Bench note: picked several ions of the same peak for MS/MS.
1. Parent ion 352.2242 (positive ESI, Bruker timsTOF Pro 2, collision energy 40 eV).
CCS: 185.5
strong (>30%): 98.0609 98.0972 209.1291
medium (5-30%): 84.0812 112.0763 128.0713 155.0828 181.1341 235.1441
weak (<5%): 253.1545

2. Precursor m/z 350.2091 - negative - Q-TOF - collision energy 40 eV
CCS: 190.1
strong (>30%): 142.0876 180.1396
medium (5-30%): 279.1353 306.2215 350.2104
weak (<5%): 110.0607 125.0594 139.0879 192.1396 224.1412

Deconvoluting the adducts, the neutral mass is 351.2169 from 352.2242 as [M+H]+, 351.2164 from 350.2091 as [M-H]-.
Question: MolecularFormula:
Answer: C18H29N3O4
Question: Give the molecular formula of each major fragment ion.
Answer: from the [M+H]+ precursor, 235.1441 C13H19N2O2+, 209.1291 C11H17N2O2+, 181.1341 C10H17N2O+, 98.0972 C6H12N+, 98.0609 C5H8NO+
Question: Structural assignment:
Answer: O=C(NC1(C(=O)O)CCCCC1)C1CCCN(C(=O)N2CCCC2)C1
